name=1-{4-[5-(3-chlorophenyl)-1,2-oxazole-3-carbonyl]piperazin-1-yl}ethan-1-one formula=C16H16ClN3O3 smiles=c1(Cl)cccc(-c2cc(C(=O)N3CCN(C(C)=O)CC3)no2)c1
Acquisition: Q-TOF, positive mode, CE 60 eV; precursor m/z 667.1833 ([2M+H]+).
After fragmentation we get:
dominant (> 30 %): m/z 292.0851 [C14H15ClN3O2+]
intermediate (5–30 %): m/z 113.0708 [C5H9N2O+]
